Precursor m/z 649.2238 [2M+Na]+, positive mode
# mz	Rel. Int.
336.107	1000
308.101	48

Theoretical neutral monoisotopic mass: 313.1175. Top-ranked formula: C15H15N5O3. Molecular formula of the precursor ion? C30H30N10NaO6+. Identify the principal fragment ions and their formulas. 336.107 C15H15N5NaO3+. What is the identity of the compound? 2-[5-(1-benzofuran-2-yl)-2H-1,2,3,4-tetrazol-2-yl]-1-(morpholin-4-yl)ethan-1-one. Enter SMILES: O=C(Cn1nnc(-c2cc3ccccc3o2)n1)N1CCOCC1. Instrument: Bruker timsTOF Pro 2. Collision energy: 20 eV. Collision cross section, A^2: 241.0.
